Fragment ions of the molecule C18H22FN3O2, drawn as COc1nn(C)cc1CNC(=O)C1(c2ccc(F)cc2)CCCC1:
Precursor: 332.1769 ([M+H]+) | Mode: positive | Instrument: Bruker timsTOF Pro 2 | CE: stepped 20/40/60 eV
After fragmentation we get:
# Major, 30-100%
125.0714 [C6H9N2O+], 113.0716 [C5H9N2O+]
# Moderate, 5-30%
109.0453 [C7H6F+], 163.0928 [C11H12F+], 98.0478 [C4H6N2O+]
# Minor, 0-5%
332.1784 [C18H23FN3O2+], 97.0767 [C5H9N2+]
